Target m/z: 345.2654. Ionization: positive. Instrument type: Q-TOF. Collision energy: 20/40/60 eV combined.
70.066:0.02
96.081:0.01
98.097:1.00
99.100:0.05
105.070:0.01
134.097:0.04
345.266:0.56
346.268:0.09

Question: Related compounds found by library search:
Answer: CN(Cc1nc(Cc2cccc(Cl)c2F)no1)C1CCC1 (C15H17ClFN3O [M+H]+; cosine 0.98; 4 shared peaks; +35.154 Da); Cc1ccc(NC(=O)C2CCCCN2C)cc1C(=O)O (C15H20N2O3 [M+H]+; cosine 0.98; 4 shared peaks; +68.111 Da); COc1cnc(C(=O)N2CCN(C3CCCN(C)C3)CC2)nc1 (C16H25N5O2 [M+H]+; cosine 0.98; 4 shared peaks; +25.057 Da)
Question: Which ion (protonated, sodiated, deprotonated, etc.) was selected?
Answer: [M+H]+
Question: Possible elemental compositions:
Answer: C20H32N4O (+1.5 ppm), C19H37ClN2O (-3.8 ppm), C17H36N4OS (-8.3 ppm); 11 CHNOPSFCl formulas within 10 ppm
Question: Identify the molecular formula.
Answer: C20H32N4O
Question: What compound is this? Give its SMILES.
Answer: Cc1cccc(C)c1NCC(=O)N1CCN(C2CCCN(C)C2)CC1
